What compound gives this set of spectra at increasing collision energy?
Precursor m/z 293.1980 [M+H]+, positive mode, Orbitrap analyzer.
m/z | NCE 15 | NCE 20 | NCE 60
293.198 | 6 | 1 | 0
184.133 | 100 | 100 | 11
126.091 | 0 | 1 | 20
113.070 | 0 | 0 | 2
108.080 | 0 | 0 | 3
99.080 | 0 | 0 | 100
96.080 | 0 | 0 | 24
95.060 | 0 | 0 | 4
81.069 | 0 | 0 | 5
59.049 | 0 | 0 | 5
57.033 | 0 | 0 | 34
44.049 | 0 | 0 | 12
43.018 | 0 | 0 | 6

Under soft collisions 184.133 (C10H18NO2+) leads; under hard collisions 99.080 (C6H11O+) leads.
{"fragments": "184.133 C10H18NO2+; 126.091 C7H12NO+; 99.080 C6H11O+; 96.080 C6H10N+; 57.033 C3H5O+; 44.049 C2H6N+", "formula": "C15H24N4O2", "smiles": "CC(Cn1cc(C2CC2)nn1)NC(=O)C1(C)CCCOC1"}
